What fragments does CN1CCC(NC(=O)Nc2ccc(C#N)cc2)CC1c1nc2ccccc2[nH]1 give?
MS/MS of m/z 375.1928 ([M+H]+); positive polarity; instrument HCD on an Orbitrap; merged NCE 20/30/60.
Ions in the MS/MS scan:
strong (>30%): 96.0805 [C6H10N+]
medium (5-30%): 119.0602 [C7H7N2+] 257.1402 [C14H17N4O+]
